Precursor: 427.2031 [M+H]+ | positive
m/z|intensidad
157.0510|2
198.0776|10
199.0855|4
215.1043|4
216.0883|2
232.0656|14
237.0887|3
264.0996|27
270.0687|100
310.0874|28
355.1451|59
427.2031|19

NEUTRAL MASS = 426.1950
FORMULA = C20H26N8OS
PRECURSOR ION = C20H27N8OS+
FRAGMENTS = 355.1451 C16H19N8S+; 310.0874 C14H12N7S+; 232.0656 C10H10N5S+; 215.1043 C10H11N6+; 198.0776 C10H8N5+
CLASS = Organoheterocyclic compounds > Imidazopyrazines
GROUPS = alcohol, tertiary amine, imidazole, pyrazole
SMILES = CCN(Cc1cc(Nc2nc(C)cn3c(-c4cn[nH]c4)cnc23)sn1)C(C)(C)CO
INSTRUMENT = Orbitrap ID-X
COLLISION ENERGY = NCE 20/30/60 merged
